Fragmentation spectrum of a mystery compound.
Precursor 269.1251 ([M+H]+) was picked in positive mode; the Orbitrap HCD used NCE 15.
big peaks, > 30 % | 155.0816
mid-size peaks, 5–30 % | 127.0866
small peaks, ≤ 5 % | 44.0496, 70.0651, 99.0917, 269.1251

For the [M+H]+ case the neutral comes to 269.1251 - 1.0073 = 268.1178 Da.
5 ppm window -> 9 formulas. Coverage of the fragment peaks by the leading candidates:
C8H17FN4O5 -1.8 ppm, 12%
C11H16N4O4 +2.5 ppm, 100%
C12H12N8 -2.5 ppm, 7%
C9H18F2N4OS +3.3 ppm, 12%
C9H21N2O5P -3.7 ppm, 12%
On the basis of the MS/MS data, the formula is C11H16N4O4 (+2.5 ppm; 6 rings and double bonds).
Diagnostic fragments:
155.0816 C7H11N2O2+, loss of C4H6N2O2
127.0866 C6H11N2O+, loss of C5H6N2O3
70.0651 C4H8N+, loss of C7H9N3O4
Name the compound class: Amino acids, peptides, and analogues
The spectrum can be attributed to Dexrazoxane, C11H16N4O4, O=C1CN(C(C)CN2CC(=O)NC(=O)C2)CC(=O)N1.
